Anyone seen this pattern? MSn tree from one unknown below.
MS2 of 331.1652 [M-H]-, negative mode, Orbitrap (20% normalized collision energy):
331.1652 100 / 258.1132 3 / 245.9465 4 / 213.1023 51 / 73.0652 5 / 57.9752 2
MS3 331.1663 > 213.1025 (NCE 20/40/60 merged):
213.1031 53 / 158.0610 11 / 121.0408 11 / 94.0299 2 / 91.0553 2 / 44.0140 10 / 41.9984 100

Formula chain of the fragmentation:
C18H23N2O4- -(C5H10O3)-> C13H13N2O-
Formula: C18H24N2O4
Smiles: CC(C)(C)OC(=O)N1CC2CC1C(C(=O)O)N2Cc1ccccc1
